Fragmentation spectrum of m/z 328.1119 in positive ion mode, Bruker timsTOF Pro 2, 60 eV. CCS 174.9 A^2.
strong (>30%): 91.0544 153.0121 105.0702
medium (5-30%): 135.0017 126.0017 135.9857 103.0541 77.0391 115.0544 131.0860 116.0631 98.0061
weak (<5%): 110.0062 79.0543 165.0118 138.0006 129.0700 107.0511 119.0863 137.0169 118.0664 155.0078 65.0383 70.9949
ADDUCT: [M+H]+
FORMULA: C17H17N3O2S
FRAGMENTS: 153.0121 C6H5N2OS+; 135.9857 C6H2NOS+; 135.0017 C6H3N2S+; 115.0544 C9H7+; 105.0702 C8H9+; 103.0541 C8H7+; 91.0544 C7H7+; 77.0391 C6H5+
GROUPS: amide; benzene ring; thiophene; pyrimidine
SMILES: CC(CNC(=O)Cn1cnc2ccsc2c1=O)c1ccccc1
